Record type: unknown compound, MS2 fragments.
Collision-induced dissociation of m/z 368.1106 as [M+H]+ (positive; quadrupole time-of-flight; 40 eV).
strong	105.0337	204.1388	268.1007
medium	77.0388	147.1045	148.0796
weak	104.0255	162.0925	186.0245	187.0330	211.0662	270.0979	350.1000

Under [M+H]+, neutral M equals 368.1106 - 1.0073 = 367.1033 Da.
Note: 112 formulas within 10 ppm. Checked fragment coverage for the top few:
C14H15F2N7OS +1.7 ppm, 100%
C16H21N3O3S2 +2.4 ppm, 100%
C12H17F3N5O3P +3.3 ppm, 100%
C15H23ClFNO4S +3.5 ppm, 100%
Parsimony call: C16H21N3O3S2 (+2.4 ppm, RDBE 8) beats C14H15F2N7OS, which covers the fragments equally but needs more heteroatom kinds.
Can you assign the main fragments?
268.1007 C13H18NO3S+, loss of C3H4N2S
211.0662 C10H13NO2S+, loss of C6H9N2OS
148.0796 C6H14NOS+, loss of C10H8N2O2S
105.0337 C7H5O+, loss of C9H17N3O2S2; benzoyl
77.0388 C6H5+, loss of C10H17N3O3S2; phenyl
Here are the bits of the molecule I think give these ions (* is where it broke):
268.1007 *C(=O)c1ccc(S(=O)(=O)N(CCC)CCC)cc1
105.0337 *C(=O)c1ccc(*)cc1
77.0388 *c1ccc(*)cc1
Record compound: 4-(dipropylsulfamoyl)-N-(1,3-thiazol-2-yl)benzamide [C16H21N3O3S2] CCCN(CCC)S(=O)(=O)c1ccc(C(=O)Nc2nccs2)cc1
